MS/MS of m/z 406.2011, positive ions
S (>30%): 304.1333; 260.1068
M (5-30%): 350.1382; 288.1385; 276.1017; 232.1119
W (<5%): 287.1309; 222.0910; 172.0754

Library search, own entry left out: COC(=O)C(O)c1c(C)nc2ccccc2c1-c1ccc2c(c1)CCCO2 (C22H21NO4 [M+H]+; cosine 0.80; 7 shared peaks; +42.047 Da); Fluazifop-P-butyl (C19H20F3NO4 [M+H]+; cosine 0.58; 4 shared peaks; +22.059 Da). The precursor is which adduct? [M+H]+. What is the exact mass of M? 405.1940. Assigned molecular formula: C25H27NO4. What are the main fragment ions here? 350.1382 C21H20NO4+, 304.1333 C20H18NO2+, 288.1385 C20H18NO+, 287.1309 C20H17NO+, 276.1017 C18H14NO2+, 260.1068 C18H14NO+, 232.1119 C17H14N+, 172.0754 C11H10NO+. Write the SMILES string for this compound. Cc1nc2ccccc2c(-c2ccc3c(c2)CCCO3)c1C(OC(C)(C)C)C(=O)O. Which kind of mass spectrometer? Orbitrap ID-X. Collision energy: NCE 60%.
